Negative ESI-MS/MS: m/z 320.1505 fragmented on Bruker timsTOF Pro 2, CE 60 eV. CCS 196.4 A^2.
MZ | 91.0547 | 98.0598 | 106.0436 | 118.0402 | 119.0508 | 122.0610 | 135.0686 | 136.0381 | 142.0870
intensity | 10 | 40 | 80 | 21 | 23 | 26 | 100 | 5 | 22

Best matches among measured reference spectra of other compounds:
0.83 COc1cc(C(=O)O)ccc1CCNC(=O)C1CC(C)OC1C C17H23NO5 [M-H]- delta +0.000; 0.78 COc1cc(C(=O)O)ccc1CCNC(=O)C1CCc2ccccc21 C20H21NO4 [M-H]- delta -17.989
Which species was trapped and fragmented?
[M-H]-
Neutral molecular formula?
C17H23NO5
Major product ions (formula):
142.0870 C7H12NO2-; 135.0686 C8H9NO-; 122.0610 C7H8NO-; 119.0508 C8H7O-; 106.0436 C7H6O-; 98.0598 C5H8NO-; 91.0547 C7H7-
Loss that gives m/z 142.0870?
C10H10O3
How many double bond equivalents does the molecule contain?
7
Predicted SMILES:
COc1cc(C(=O)O)ccc1CCNC(=O)C1CCOC(C)C1
